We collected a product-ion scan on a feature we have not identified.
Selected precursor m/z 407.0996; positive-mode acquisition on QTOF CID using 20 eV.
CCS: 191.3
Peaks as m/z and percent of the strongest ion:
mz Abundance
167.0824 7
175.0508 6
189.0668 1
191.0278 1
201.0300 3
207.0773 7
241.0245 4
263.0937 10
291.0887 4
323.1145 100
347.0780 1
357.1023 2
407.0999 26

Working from [M+H]+: M = 407.0996 - 1.0073 = 406.0923 Da.
Accurate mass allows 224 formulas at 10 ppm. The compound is C18H16F2N4O3S (+3.0 ppm, 12 rings plus double bonds).
Major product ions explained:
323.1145 C17H15N4O3+, loss of CH2F2S
241.0245 C10H7F2N2OS+, loss of C8H10N2O2
207.0773 C10H11N2O3+, loss of C8H6F2N2S
These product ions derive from COC(=O)C(NC(=O)Cn1c(SC(F)F)nc2ccccc21)c1ccccn1, molecular formula C18H16F2N4O3S.
